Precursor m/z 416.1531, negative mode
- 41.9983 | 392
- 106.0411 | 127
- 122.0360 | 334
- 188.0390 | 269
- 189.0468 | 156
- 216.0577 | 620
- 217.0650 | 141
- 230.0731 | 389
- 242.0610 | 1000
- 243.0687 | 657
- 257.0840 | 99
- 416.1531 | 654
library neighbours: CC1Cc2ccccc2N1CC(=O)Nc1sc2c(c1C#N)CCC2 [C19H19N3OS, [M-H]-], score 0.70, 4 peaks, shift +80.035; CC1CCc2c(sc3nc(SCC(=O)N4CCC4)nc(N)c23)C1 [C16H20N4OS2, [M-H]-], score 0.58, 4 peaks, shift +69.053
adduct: [M-H]-
neutral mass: 417.1601
candidate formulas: C17H25ClF5N3O (-0.6 ppm), C23H20FN5O2 (+0.7 ppm), C21H25FN3O3P (-3.3 ppm), C14H25F6NO6 (+4.2 ppm); 70 CHNOPSFCl formulas within 5 ppm
formula: C23H20FN5O2
smiles: Cc1nc(-c2noc(-c3ccc(F)cc3)n2)cn1CC(=O)Nc1ccc2c(c1)CCC2
instrument: Orbitrap ID-X, MSn scans merged into one pseudo-MS2
collision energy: stepped or merged NCE 20/40/45/60
